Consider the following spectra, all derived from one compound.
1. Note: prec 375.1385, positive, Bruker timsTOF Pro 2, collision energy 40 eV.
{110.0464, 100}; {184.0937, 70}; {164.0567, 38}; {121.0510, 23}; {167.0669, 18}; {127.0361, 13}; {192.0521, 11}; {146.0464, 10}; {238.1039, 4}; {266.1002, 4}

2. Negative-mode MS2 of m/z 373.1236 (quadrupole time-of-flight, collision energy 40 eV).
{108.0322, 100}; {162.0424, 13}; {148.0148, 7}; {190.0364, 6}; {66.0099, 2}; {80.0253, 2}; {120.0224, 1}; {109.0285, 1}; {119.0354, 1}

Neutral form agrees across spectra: 374.1312 from 375.1385 as [M+H]+; 374.1309 from 373.1236 as [M-H]-.
FORMULA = C17H16F2N6O2
FRAGMENTS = from the [M-H]- precursor, 190.0364 C7H4N5O2-; 162.0424 C6H4N5O-
SMILES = O=C(CCc1nc(-c2nnc[nH]2)no1)N1CCC(c2c(F)cccc2F)C1
